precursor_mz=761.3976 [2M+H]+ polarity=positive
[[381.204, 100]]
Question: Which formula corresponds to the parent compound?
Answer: C20H24N6O2
Question: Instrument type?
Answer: Bruker timsTOF Pro 2
Question: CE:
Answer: 20 eV
Question: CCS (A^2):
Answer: 269.9
